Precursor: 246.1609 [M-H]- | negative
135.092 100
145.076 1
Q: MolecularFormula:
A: C14H21N3O
Q: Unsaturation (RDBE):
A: 6
Q: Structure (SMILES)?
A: Cc1cc(C)c(NC(=O)NC2CCCC2)c(C)n1
Q: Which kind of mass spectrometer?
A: Bruker timsTOF Pro 2
Q: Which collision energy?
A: 40 eV
Q: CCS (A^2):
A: 165.1
